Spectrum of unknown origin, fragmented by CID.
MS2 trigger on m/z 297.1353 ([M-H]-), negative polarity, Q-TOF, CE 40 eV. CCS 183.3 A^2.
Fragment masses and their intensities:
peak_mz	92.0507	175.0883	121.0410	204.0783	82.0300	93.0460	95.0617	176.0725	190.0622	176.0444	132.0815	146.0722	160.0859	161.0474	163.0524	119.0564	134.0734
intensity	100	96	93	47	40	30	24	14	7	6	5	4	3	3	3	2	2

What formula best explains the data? C16H18N4O2. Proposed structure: Cc1cc(CC(=O)N2CCN(c3ccccc3)C(=O)C2)n[nH]1.
